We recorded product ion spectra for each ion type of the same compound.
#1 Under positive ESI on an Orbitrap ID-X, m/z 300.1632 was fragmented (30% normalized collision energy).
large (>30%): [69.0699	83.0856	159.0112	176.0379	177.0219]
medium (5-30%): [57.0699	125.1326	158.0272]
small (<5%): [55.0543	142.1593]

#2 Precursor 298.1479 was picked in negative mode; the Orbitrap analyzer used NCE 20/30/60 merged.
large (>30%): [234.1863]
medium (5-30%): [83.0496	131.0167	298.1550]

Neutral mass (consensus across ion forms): 299.1559 from 300.1632 as [M+H]+, 299.1552 from 298.1479 as [M-H]-
{"formula": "C15H25NO3S", "fragments": "from the [M-H]- precursor, 234.1863 C15H24NO-; 131.0167 C5H7O2S-; 83.0496 C5H7O-", "smiles": "C1C(CC(=O)NC(CC)C2CCCCC2)C=CS1(=O)=O"}
